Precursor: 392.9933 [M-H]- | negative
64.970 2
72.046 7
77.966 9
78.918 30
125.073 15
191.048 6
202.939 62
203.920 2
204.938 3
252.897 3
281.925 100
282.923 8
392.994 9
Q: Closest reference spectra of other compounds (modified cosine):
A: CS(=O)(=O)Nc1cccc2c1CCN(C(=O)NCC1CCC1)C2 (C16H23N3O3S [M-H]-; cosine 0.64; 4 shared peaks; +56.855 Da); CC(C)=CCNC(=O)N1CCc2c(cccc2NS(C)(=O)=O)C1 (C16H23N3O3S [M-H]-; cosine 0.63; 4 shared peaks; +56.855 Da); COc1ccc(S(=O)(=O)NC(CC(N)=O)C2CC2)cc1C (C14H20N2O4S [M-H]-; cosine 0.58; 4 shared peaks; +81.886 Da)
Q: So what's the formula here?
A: C13H16BrFN2O4S
Q: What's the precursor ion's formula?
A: C13H15BrFN2O4S-
Q: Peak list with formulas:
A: 281.925 C7H6BrFNO3S-, 125.073 C6H9N2O-, 78.918 Br-
Q: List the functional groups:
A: lactam; methoxy; sulfonamide; benzene ring; aryl fluoride; aryl bromide
Q: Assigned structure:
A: COc1cc(Br)c(F)cc1S(=O)(=O)NC1CCN(C)C(=O)C1
Q: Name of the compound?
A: 4-bromo-5-fluoro-2-methoxy-N-(1-methyl-2-oxopiperidin-4-yl)benzene-1-sulfonamide
Q: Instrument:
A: Bruker timsTOF Pro 2
Q: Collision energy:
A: 40 eV
Q: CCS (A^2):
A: 176.7
